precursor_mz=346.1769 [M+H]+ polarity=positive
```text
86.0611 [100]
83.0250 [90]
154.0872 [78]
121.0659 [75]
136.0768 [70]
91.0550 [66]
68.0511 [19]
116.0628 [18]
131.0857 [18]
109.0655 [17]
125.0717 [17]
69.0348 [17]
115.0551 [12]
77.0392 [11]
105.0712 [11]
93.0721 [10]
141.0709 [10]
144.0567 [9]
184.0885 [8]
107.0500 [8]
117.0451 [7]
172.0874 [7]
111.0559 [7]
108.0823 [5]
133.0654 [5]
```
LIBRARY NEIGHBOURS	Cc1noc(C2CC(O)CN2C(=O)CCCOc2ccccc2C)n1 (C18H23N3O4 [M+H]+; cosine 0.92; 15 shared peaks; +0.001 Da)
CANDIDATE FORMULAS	C11H20F5N7 (-1.2 ppm), C18H23N3O4 (+2.2 ppm), C16H28NO5P (-2.6 ppm), C17H26F2NO2P (+7.8 ppm), C23H23NO2 (-9.4 ppm); 47 CHNOPSFCl formulas within 10 ppm
FORMULA	C18H23N3O4
SMILES	Cc1cccc(OCCCC(=O)N2CC(O)CC2c2nc(C)no2)c1
INSTRUMENT	Bruker timsTOF Pro 2
COLLISION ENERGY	60 eV
CCS	184.1
